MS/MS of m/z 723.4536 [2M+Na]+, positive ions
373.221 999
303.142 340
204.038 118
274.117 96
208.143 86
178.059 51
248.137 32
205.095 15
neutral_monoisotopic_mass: 350.2318
Neutral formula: C18H30N4O3
Product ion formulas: 373.221 C18H30N4NaO3+; 303.142 C13H20N4NaO3+; 204.038 C7H7N3NaO3+
SMILES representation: CCC(CC)c1cc(C(=O)NCCNC(=O)NC2CCCCC2)on1
Which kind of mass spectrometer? Bruker timsTOF Pro 2
Energy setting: 60 eV
CCS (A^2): 283.7
